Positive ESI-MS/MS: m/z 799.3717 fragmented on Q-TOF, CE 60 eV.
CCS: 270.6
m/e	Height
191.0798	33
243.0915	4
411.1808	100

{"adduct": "[2M+Na]+", "formula": "C20H25FN4O3", "fragments": "411.1808 C20H25FN4NaO3+"}
